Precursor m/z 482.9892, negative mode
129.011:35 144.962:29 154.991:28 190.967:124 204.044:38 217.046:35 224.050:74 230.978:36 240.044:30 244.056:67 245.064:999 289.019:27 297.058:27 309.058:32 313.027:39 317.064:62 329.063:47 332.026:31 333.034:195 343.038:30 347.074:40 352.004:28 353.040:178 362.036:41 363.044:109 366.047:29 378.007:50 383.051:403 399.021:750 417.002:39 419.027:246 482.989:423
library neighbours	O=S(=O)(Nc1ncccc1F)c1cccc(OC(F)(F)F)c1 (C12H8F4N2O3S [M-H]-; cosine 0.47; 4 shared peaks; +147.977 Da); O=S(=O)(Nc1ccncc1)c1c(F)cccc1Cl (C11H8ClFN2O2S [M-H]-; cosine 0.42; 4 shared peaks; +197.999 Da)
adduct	[M-H]-
candidate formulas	C19H14ClO11P (+0.5 ppm), C17H16ClF2O8PS (+1.0 ppm), C19H12Cl2F2N4O3S (-2.2 ppm); 259 CHNOPSFCl formulas within 5 ppm
formula	C19H12Cl2F2N4O3S
fragments	417.002 C18H8ClF2N4O2S-, 245.064 C12H7F2N4-
smiles	Nc1ncc(C#Cc2c(F)ccc(NS(=O)(=O)c3cc(Cl)cc(CO)c3Cl)c2F)cn1
name	GCN2-IN-6
instrument	Orbitrap ID-X
collision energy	NCE 45
